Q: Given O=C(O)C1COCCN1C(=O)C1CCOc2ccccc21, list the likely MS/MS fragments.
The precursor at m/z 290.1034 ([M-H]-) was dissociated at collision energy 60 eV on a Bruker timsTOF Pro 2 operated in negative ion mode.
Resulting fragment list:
133.0656:100 131.0503:8 130.0519:11 117.0353:3 107.0502:2 106.0414:6
